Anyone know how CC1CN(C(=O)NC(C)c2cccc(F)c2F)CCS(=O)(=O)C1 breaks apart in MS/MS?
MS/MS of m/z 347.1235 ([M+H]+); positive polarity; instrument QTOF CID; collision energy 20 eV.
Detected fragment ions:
{164.075 <100.0%>[C6H14NO2S+] 207.080 <8.9%> 141.051 <6.8%>[C8H7F2+] 190.054 <6.2%>[C7H12NO3S+]}
CCS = 172.1
